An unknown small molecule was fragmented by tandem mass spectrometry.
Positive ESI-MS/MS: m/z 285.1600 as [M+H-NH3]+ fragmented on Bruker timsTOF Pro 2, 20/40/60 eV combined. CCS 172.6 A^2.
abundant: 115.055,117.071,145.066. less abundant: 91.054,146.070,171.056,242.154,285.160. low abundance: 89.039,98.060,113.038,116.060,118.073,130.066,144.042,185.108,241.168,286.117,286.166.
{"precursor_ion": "C17H21N2O2+", "neutral_losses": "CHNO (isocyanic acid) to 242.154", "formula": "C17H23N3O2", "groups": "amide; urea; benzene ring; piperidine", "smiles": "NC(=O)NCC1CCCCN1C(=O)c1cccc2c1CCC2"}
